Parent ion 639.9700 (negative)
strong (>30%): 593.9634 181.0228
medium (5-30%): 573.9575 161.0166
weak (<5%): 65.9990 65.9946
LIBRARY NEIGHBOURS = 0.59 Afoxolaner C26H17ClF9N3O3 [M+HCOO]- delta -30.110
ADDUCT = [M+HCOO]-
NEUTRAL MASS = 594.9726
FORMULA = C20H14Cl3F6N3O3S
SMILES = Cc1cc(C2=NOC(c3cc(Cl)c(Cl)c(Cl)c3)(C(F)(F)F)C2)sc1C(=O)NCC(=O)NCC(F)(F)F
NAME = Lotilaner
INSTRUMENT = Orbitrap ID-X
COLLISION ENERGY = NCE 20%
